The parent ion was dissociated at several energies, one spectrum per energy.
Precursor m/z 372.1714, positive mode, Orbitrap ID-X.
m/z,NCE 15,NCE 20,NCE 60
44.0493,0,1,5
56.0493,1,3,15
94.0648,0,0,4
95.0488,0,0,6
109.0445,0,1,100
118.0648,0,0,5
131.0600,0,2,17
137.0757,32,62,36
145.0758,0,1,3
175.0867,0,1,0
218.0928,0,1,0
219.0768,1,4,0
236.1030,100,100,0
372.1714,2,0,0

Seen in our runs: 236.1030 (C11H14N3O3+) tops the low-energy scan, 109.0445 (C7H6F+) tops the high-energy scan.
Question: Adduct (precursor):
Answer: [M+H]+
Question: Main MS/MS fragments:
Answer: 236.1030 C11H14N3O3+, 137.0757 C9H10F+, 131.0600 C8H7N2+, 109.0445 C7H6F+, 56.0493 C3H6N+
Question: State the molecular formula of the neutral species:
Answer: C20H22FN3O3
Question: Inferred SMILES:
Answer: CC(C)(NCC(O)Cn1c(-c2ccccc2)noc1=O)c1cccc(F)c1
